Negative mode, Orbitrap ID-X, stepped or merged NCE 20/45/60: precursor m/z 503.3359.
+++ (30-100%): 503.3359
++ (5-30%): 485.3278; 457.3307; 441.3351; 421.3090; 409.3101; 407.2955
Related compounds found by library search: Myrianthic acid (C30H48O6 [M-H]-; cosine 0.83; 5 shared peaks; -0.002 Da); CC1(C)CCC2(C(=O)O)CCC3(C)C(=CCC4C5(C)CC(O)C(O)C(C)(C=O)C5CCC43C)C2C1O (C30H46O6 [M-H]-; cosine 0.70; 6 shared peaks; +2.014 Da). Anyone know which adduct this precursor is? [M-H]-. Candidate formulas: C17H46FN10O4P (+1.3 ppm), C24H49N4O5P (-1.7 ppm), C26H52N2O3S2 (+2.5 ppm), C30H48O6 (-3.8 ppm); 35 CHNOPSFCl formulas within 5 ppm. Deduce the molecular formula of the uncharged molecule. C30H48O6. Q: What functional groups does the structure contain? carboxylic acid; alcohol. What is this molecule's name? arjungenin. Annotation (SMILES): CC1(C)CCC2(C(=O)O)CCC3(C)C(=CCC4C5(C)CC(O)C(O)C(C)(CO)C5CCC43C)C2C1O. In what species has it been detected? Vochysia divergens, Terminalia engleri, Terminalia chebula and others.
